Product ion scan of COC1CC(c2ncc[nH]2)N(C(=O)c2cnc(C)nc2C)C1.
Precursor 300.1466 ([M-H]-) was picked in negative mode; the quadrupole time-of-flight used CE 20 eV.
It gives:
105.047 7 C6H5N2-
107.061 3 C6H7N2-
132.057 8 C7H6N3-
150.067 20 C7H8N3O-
160.052 16 C8H6N3O-
225.114 3
268.121 100 C14H14N5O-
300.147 7 C15H18N5O2-
